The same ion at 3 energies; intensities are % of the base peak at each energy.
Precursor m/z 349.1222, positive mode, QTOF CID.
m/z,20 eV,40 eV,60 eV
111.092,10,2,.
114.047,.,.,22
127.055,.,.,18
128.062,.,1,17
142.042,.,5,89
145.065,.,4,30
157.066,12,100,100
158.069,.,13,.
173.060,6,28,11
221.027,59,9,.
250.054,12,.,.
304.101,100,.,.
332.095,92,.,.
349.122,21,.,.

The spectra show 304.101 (C16H18NO3S+) as the strongest signal at low energy, with 157.066 (C11H9O+) taking its place at high energy.
- Ionization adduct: [M+H]+
- Annotate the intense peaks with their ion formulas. 332.095 C17H18NO4S+; 304.101 C16H18NO3S+; 250.054 C12H12NO3S+; 221.027 C11H9O3S+; 157.066 C11H9O+; 145.065 C10H9O+; 142.042 C10H6O+; 128.062 C10H8+
- Provide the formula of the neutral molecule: C17H20N2O4S
- Identify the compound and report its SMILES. COc1ccc2cc(S(=O)(=O)N3CCC(C(N)=O)CC3)ccc2c1
